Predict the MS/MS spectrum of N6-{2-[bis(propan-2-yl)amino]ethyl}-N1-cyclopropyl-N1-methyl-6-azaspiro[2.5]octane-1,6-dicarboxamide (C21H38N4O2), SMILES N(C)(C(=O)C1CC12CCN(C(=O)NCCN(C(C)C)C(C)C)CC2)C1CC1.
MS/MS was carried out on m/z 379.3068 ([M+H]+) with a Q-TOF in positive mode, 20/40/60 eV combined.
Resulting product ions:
87.0559 (0.24) 93.0704 (0.03) 99.0559 (0.10) 120.0813 (0.02) 129.1028 (0.16) 171.1496 (1.00) 207.1132 (0.12) 209.1652 (0.17) 278.1869 (0.18) 379.3072 (0.36)
CCS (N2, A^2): 200.8
